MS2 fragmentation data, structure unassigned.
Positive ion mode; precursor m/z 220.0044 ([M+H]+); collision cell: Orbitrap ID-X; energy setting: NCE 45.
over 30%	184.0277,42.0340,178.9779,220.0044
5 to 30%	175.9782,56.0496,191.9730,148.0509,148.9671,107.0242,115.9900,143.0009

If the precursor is [M+H]+, then M = 220.0044 - 1.0073 = 218.9971 Da.
Got 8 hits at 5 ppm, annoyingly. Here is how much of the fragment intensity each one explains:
C7H7Cl2N3O +2.3 ppm, 96%
C8H4F3NOS +2.5 ppm, 53%
C6H7ClN3O2P +3.1 ppm, 96%
Candidate C7H7Cl2N3O preferred (+2.3 ppm, RDBE 5); candidates such as C6H7ClN3O2P achieve the same coverage only with more heteroatom kinds.
Sub-formulas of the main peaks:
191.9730 C5H4Cl2N3O+, loss of ethylene (C2H4)
184.0277 C7H7ClN3O+, loss of hydrogen chloride (ClH)
178.9779 C5H5Cl2N2O+, loss of C2H3N
175.9782 C5H4Cl2N3+, loss of C2H4O
148.0509 C7H6N3O+, loss of Cl2H2
56.0496 C3H6N+, loss of C4H2Cl2N2O
42.0340 C2H4N+, loss of C5H4Cl2N2O
The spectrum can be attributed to 5,8-DICHLORO-3,4-DIHYDRO-4-METHYL-2H-PYRIDAZINO[4,5-B][1,4]OXAZINE, C7H7Cl2N3O, CN1CCOc2c(Cl)nnc(Cl)c21.
